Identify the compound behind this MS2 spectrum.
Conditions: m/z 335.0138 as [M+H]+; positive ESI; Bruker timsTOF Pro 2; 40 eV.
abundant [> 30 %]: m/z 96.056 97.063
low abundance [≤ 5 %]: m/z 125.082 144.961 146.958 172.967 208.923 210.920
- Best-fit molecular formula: C11H12Cl2N4O2S
- Any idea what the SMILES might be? Cc1n[nH]c(CN(C)S(=O)(=O)c2cc(Cl)ccc2Cl)n1
